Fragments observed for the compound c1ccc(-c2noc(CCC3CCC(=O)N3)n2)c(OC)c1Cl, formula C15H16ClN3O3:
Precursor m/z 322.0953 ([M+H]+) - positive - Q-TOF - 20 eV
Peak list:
| m/z | rel. int. | ion |
|---|---|---|
| 112.0767 | 15 | C6H10NO+ |
| 122.0609 | 3 | C7H8NO+ |
| 140.0715 | 100 |  |
| 154.0875 | 7 |  |
| 183.0328 | 11 | C8H8ClN2O+ |
| 322.0959 | 82 | C15H17ClN3O3+ |
